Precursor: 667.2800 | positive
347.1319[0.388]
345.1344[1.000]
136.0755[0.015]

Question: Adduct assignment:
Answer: [2M+Na]+
Question: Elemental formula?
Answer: C17H23ClN2O2
Question: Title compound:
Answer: 1-[1-(2-chlorophenyl)-2-methylpropyl]-3-[(1S,4R)-4-(hydroxymethyl)cyclopent-2-en-1-yl]urea
Question: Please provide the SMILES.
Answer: CC(C)C(NC(=O)NC1C=CC(CO)C1)c1ccccc1Cl
Question: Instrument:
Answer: Bruker timsTOF Pro 2
Question: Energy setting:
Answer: stepped 20/40/60 eV
Question: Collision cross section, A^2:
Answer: 248.1
